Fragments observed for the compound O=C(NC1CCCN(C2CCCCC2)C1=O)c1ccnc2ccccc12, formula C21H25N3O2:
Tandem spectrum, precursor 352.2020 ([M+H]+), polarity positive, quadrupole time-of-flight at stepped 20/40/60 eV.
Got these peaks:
      Mass       Int. Annotation
   352.203        100 C21H26N3O2+
   173.072         31  C10H9N2O+
   252.114         11 C15H14N3O+
   152.144         11   C10H18N+
   334.193          9 C21H24N3O+
   129.058          9     C9H7N+
   130.066          7     C9H8N+
   155.061          5   C10H7N2+
   196.088          5  C12H10N3+
   251.106          4
   224.083          4 C13H10N3O+
   156.045          3   C10H6NO+
   128.050          3     C9H6N+
   145.077          3    C9H9N2+
   157.053          2   C10H7NO+
Collision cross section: 195.9
